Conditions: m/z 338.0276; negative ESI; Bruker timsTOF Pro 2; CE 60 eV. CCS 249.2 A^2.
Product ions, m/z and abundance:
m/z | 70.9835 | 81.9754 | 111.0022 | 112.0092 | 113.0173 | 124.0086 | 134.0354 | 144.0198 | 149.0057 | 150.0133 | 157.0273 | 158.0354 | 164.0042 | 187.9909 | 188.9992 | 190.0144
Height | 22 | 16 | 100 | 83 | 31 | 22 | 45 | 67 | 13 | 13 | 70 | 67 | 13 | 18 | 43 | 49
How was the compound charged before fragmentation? [M-H]-. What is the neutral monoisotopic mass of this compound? 339.0347. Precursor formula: C13H12N3O4S2-. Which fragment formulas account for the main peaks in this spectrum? 149.0057 C8H5OS-; 113.0173 C4H5N2S-; 111.0022 C4H3N2S-; 81.9754 C3NS-. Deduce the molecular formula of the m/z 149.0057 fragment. C8H5OS-. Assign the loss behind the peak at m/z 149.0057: C5H7N3O3S. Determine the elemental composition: C13H13N3O4S2. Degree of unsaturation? 9. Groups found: carboxylic acid; amide; thiazole. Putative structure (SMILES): O=C(O)c1csc(CNC(=O)c2csc(C3CCCO3)n2)n1.
